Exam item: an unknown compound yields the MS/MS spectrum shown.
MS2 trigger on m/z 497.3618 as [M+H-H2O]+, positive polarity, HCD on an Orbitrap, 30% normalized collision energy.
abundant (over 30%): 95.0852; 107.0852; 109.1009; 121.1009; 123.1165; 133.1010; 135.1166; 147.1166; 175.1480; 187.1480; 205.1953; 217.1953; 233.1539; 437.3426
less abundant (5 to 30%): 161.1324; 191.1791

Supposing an [M+H-H2O]+ ion, M works out to 497.3618 + 17.0033 = 514.3651 Da.
Within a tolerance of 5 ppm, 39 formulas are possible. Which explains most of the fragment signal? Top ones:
C27H51ClN4O3 +0.2 ppm, 100%
C32H50O5 -1.4 ppm, 100%
C29H51FO6 -3.7 ppm, 100%
Parsimony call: C32H50O5 (-1.4 ppm, RDBE 8) beats C29H51FO6, which covers the fragments equally but needs more heteroatom kinds.
Assign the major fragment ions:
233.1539 C15H21O2+, loss of C17H28O2
217.1953 C16H25+, loss of C16H24O4
187.1480 C14H19+, loss of C18H30O4
123.1165 C9H15+, loss of C23H34O4
121.1009 C9H13+, loss of C23H36O4
109.1009 C8H13+, loss of C24H36O4
95.0852 C7H11+, loss of C25H38O4
Substructure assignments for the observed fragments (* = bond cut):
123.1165 *C1C(C)C(C)CCC1(*)C
121.1009 *C1C(C)C(C)CCC1(*)C
This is 3-O-acetyl-11-hydroxy-beta-boswellic acid (C32H50O5): CC(=O)OC1CCC2(C)C(CCC3(C)C2C(O)C=C2C4C(C)C(C)CCC4(C)CCC23C)C1(C)C(=O)O
Other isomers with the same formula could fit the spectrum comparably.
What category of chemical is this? Lipids and lipid-like molecules > Prenol lipids
Biological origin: Boswellia sacra
